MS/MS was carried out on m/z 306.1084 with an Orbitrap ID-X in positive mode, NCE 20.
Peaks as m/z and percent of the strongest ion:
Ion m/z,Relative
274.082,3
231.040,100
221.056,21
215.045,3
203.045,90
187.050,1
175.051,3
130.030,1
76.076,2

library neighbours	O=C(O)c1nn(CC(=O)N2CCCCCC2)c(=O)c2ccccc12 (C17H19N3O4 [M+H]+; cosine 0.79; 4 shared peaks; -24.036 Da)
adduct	[M+H]+
formula	C14H15N3O5
fragments	274.082 C13H12N3O4+, 231.040 C11H7N2O4+, 215.045 C11H7N2O3+, 203.045 C10H7N2O3+, 175.051 C9H7N2O2+
groups	carboxylic acid; amide; methoxy; benzene ring
smiles	COCCNC(=O)Cn1nc(C(=O)O)c2ccccc2c1=O
